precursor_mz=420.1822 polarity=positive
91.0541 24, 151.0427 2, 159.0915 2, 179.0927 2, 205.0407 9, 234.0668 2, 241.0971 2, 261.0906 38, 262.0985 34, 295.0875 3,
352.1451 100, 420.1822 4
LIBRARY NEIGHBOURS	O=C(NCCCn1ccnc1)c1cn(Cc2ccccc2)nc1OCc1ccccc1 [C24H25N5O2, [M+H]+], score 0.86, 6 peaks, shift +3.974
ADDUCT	[M+H]+
NEUTRAL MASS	419.1758
FORMULA	C23H22FN5O2
SMILES	O=C(NCCCn1ccnc1)c1nn(-c2ccc(F)cc2)cc1OCc1ccccc1
INSTRUMENT	Orbitrap ID-X
COLLISION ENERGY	NCE 30
